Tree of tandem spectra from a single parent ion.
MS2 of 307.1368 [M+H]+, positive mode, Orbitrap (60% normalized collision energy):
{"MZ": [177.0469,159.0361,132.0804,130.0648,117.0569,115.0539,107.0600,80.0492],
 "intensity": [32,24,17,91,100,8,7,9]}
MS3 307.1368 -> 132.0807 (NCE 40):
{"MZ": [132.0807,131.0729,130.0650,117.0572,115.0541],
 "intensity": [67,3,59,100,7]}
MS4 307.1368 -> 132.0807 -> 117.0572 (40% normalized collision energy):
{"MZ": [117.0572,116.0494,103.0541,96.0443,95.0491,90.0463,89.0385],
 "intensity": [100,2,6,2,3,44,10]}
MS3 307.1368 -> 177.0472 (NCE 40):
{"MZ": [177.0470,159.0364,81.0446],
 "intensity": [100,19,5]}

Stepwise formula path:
C15H17F2N4O+ -(C6H7F2N3O)-> C9H10N+ -(CH3)-> C8H7N+
From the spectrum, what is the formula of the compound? C15H16F2N4O. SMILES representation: Cn1nc(C(=O)NC(c2cccnc2)C2CC2)cc1C(F)F.
